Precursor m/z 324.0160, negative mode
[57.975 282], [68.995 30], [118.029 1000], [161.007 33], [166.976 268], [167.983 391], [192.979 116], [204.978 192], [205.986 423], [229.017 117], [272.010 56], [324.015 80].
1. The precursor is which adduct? [M-H]-
2. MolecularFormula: C12H6F3N5OS
3. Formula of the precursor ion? C12H5F3N5OS-
4. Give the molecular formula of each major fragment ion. 204.978 C5F3N4S-; 192.979 C4F3N4S-; 118.029 C7H4NO-; 68.995 CF3-
5. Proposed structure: FC(F)(F)c1nnc2sc(Cc3noc4ccccc34)nn12
6. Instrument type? Orbitrap ID-X
7. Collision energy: NCE 15%
